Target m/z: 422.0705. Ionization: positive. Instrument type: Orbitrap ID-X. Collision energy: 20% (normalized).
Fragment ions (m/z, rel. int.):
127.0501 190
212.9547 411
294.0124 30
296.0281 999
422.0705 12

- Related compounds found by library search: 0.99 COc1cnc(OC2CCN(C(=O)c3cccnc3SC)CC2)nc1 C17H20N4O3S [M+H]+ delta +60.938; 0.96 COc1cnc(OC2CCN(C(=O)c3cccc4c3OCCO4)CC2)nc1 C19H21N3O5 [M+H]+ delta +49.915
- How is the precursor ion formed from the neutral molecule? [M+H]+
- Monoisotopic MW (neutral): 421.0637
- State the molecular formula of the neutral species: C18H20BrN3O4
- What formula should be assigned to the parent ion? C18H21BrN3O4+
- What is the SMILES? COc1cnc(OC2CCN(C(=O)c3cc(OC)ccc3Br)CC2)nc1
